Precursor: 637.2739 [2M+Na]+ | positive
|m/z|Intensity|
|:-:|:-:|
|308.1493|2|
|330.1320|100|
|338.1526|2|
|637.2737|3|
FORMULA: C16H21NO5
FRAGMENTS: 330.1320 C16H21NNaO5+
RDBE: 7
INSTRUMENT: Bruker timsTOF Pro 2
COLLISION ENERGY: 20 eV
CCS: 245.1
